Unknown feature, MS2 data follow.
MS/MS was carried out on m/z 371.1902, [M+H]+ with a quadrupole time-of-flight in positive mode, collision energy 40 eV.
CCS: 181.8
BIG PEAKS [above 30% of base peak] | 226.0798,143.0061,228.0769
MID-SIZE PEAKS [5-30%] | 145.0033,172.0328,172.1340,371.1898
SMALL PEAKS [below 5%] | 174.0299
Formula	C19H28ClFN2O2
Groups	alcohol; secondary amine; tertiary amine; benzene ring; piperidine; aryl fluoride; aryl chloride
Smiles	OCC1(CNC2CCN(Cc3c(F)cccc3Cl)CC2)CCOCC1
